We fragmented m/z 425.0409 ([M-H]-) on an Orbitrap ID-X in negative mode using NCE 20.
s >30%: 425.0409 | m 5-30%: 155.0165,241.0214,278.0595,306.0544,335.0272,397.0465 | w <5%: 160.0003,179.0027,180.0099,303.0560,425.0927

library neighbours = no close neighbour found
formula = C16H18N4O4S3
name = N-[5-(ETHYLSULFANYL)-1,3,4-THIADIAZOL-2-YL]-1-(4-METHYLBENZENESULFONYL)-5-OXOPYRROLIDINE-2-CARBOXAMIDE
smiles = CCSc1nnc(NC(=O)C2CCC(=O)N2S(=O)(=O)c2ccc(C)cc2)s1
